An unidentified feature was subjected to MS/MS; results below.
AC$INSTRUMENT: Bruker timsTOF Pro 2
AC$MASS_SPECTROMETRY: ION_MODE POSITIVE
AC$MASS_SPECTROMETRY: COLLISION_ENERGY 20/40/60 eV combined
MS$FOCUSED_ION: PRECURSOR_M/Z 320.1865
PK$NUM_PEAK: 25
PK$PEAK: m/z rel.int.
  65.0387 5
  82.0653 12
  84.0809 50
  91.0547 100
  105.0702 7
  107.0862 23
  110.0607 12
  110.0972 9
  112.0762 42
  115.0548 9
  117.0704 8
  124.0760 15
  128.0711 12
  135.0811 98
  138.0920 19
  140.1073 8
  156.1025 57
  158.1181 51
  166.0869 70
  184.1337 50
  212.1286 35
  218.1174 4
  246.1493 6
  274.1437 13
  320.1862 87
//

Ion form [M+H]+; neutral M computed as 320.1865 - 1.0073 = 319.1792.
10 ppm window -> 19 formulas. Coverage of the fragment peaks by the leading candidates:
C11H25N7O2S +0.6 ppm, 95%
C18H25NO4 +2.7 ppm, 100%
C12H26N5O3P +5.9 ppm, 98%
C11H22FN7O3 +7.5 ppm, 98%
C13H23F2N5O2 -8.6 ppm, 95%
Looks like C18H25NO4 is the answer: fragments fit, +2.7 ppm, RDBE 7.
Annotated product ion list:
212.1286 C11H18NO3+, loss of C7H8O
184.1337 C10H18NO2+, loss of C8H8O2
166.0869 C9H12NO2+, loss of C9H14O2
158.1181 C8H16NO2+, loss of C10H10O2
156.1025 C8H14NO2+, loss of C10H12O2
135.0811 C9H11O+, loss of C9H15NO3
112.0762 C6H10NO+, loss of C12H16O3
91.0547 C7H7+, loss of C11H19NO4
84.0809 C5H10N+, loss of C13H16O4; tetrahydropyridinium (piperidine type)
Parts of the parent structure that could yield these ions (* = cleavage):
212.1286 *C(C)C(=O)N1CCCC(C(=O)OCC)C1
166.0869 *C(=O)C1CCCN(C(=O)C(*)C)C1
158.1181 *N1CCCC(C(=O)OCC)C1
156.1025 *N1CCCC(C(=O)OCC)C1
Spectrum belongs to ethyl 1-[2-(3-methylphenoxy)propanoyl]piperidine-3-carboxylate (C18H25NO4); structure given as CC(Oc1cccc(C)c1)C(=O)N1CCCC(C(=O)OCC)C1.
